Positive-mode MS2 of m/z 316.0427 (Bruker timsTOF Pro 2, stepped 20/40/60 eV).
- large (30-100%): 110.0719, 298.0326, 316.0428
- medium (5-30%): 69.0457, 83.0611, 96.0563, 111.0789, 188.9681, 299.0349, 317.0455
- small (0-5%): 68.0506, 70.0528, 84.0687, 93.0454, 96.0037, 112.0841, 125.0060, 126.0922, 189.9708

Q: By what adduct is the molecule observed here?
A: [M+H]+
Q: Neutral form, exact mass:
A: 315.0347
Q: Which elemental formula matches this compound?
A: C11H13N3O4S2
Q: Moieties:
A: carboxylic acid; aniline nitrogen; sulfonamide; thiophene; pyrazole
Q: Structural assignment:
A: Cc1sc(C(=O)O)cc1S(=O)(=O)N(C)c1cnn(C)c1
